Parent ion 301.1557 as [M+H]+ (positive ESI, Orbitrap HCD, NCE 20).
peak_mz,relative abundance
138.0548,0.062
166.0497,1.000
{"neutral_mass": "300.1474", "candidate_formulas": "C10H20N8OS (+1.2 ppm), C17H20N2O3 (+3.4 ppm), C11H22F2N2O5 (-4.2 ppm), C8H25N6O2PS (-4.4 ppm); 16 CHNOPSFCl formulas within 5 ppm", "formula": "C17H20N2O3", "precursor_ion": "C17H21N2O3+"}
